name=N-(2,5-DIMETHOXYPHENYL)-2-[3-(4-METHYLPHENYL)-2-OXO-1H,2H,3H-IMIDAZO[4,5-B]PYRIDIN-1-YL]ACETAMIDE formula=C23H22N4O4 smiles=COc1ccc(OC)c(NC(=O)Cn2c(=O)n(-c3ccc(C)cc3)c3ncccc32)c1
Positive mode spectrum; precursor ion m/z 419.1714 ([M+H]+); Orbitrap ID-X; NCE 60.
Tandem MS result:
high: m/z 210.103 [C13H12N3+], 238.097 [C14H12N3O+]
mid: m/z 78.034
low: m/z 94.052, 96.044, 105.045, 183.092, 195.092, 211.087, 211.110, 226.098 [C13H12N3O+], 239.105
